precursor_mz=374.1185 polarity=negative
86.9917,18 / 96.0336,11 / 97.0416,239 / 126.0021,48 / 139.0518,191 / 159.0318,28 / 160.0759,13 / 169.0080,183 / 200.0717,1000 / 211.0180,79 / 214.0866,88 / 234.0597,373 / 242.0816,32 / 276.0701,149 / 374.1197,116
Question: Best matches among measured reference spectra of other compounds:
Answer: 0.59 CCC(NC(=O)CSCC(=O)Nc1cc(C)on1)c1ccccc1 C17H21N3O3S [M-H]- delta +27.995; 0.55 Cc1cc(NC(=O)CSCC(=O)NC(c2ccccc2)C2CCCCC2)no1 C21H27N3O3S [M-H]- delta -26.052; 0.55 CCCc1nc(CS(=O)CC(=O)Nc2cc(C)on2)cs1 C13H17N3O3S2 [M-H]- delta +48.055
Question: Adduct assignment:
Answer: [M-H]-
Question: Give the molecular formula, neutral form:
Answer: C18H21N3O4S
Question: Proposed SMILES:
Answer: Cc1cc(NC(=O)CSCC(=O)N(Cc2cccc(O)c2)C2CC2)no1
Question: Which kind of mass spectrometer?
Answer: Bruker timsTOF Pro 2
Question: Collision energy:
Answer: 20 eV
Question: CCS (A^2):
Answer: 179.7
